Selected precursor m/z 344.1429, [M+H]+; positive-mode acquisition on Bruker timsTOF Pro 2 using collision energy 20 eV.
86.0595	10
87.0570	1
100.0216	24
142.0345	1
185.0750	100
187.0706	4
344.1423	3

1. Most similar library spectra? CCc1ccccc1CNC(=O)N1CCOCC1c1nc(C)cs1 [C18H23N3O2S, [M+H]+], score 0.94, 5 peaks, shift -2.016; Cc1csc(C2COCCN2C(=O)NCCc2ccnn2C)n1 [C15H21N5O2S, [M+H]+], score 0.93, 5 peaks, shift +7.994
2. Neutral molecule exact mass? 343.1354
3. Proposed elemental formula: C18H21N3O2S
4. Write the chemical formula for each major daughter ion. 185.0750 C8H13N2OS+; 100.0216 C4H6NS+; 86.0595 C4H8NO+
5. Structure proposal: c12ccccc1CC2CNC(=O)N1CCOCC1c1nc(C)cs1
